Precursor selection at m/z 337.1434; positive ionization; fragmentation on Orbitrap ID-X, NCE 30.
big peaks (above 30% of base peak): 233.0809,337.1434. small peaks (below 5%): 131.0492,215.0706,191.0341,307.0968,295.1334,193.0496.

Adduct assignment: [M+H]+. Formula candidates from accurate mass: C21H20O4 (-0.1 ppm), C13H24N2O6S (+1.8 ppm), C12H14F2N10 (-2.9 ppm), C18H21FO5 (-3.5 ppm), C22H16N4 (-4.1 ppm); 33 CHNOPSFCl formulas within 5 ppm. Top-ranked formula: C21H20O4. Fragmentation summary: 233.0809 C13H13O4+, 131.0492 C9H7O+. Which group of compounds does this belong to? Flavonoids / Pyranoflavonoids. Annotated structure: COc1cc2c(c3c1C(=O)CC(c1ccccc1)O3)C1C(O2)C1(C)C.
